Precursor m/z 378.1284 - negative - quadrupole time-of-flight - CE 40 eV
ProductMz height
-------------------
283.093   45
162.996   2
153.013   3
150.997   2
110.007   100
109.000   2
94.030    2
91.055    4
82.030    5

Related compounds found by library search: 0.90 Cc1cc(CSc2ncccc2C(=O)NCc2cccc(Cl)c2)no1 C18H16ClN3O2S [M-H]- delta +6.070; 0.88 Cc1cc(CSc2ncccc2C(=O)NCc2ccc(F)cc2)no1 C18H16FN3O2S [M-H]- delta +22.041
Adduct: [M-H]-
Top-ranked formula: C21H21N3O2S
Main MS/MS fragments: 283.093 C16H15N2OS-, 110.007 C5H4NS-, 91.055 C7H7-, 82.030 C4H4NO-
Identify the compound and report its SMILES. C(=O)(NC1CCCc2ccccc21)c1cccnc1SCc1cc(C)on1
